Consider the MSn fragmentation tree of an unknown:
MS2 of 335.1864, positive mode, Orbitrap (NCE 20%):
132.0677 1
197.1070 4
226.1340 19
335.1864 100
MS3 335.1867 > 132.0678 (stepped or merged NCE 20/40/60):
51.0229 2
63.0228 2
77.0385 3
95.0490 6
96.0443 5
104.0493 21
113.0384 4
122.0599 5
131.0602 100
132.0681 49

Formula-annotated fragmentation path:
C20H23N4O+ -(C12H15N2O)-> C8H8N2+
Ionized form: [M+H]+
Chemical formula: C20H22N4O
Best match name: 1-methyl-4-{[4-(1,8-naphthyridin-2-yl)piperidin-1-yl]methyl}-1,2-dihydropyridin-2-one
SMILES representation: Cn1ccc(CN2CCC(c3ccc4cccnc4n3)CC2)cc1=O
